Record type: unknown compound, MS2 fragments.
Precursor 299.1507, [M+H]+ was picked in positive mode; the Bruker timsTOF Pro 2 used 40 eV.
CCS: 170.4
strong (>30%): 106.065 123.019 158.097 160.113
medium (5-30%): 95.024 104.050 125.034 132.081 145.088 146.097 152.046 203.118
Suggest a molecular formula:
C16H18N4O2
Annotated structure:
N1(c2ccccc2)CCC(CNC(=O)c2ccc(=O)[nH]n2)C1
